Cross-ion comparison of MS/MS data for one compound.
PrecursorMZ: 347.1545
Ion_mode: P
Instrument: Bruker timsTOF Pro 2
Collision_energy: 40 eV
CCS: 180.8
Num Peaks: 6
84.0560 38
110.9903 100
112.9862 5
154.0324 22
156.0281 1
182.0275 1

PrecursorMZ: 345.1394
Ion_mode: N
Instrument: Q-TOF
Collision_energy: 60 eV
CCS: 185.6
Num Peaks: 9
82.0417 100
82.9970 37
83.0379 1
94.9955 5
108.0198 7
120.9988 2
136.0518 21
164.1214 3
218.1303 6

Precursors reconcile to 346.1472 from 347.1545 as [M+H]+, 346.1467 from 345.1394 as [M-H]-.
Question: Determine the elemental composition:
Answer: C17H22N4O2S
Question: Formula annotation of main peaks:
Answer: from the [M-H]- precursor, 218.1303 C12H16N3O-, 136.0518 C6H6N3O-, 108.0198 C4H2N3O-, 82.9970 C4H3S-, 82.0417 C3H4N3-
Question: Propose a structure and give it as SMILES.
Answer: CC(NC(=O)c1cccs1)C(=O)Nc1ccnn1C1CCCCC1
